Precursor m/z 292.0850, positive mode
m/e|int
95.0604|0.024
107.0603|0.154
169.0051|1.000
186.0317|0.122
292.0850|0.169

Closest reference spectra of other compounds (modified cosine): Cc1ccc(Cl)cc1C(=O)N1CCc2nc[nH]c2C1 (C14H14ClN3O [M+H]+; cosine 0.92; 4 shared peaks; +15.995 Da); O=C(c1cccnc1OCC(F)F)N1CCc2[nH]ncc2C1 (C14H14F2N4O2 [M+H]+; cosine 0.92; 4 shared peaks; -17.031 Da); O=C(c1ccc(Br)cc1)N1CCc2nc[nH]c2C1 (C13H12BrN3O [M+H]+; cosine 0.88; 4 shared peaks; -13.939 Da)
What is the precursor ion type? [M+H]+
Formulas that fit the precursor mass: C14H14ClN3O2 (+0.9 ppm), C11H18Cl2F3N (+3.0 ppm), C10H12F3N5S (+4.0 ppm); 20 CHNOPSFCl formulas within 5 ppm
Neutral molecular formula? C14H14ClN3O2
What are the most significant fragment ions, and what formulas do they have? 186.0317 C8H9ClNO2+, 169.0051 C8H6ClO2+, 107.0603 C6H7N2+
Rings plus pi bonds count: 9
Any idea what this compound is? 5-(4-CHLORO-2-METHOXYBENZOYL)-4,5,6,7-TETRAHYDRO-1H-IMIDAZO[4,5-C]PYRIDINE
Predicted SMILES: C1c2[nH]cnc2CCN1C(=O)c1ccc(Cl)cc1OC
Which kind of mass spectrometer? Orbitrap ID-X
Collision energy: 20% (normalized)
